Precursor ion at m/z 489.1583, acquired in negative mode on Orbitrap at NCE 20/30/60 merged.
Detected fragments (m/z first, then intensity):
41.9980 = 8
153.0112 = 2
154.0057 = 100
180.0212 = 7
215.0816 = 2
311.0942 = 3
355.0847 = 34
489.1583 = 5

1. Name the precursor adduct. [M-H]-
2. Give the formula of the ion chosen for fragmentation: C28H26ClN2O4-
3. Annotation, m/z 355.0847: C19H16ClN2O3-
4. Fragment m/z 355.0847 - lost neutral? C9H10O
5. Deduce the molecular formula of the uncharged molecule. C28H27ClN2O4
6. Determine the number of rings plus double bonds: 16
7. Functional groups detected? amide; imide; methoxy; benzene ring; aryl chloride
8. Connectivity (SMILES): CCc1ccc(N2C(=O)CC(N(CCc3ccc(OC)cc3)C(=O)c3ccc(Cl)cc3)C2=O)cc1
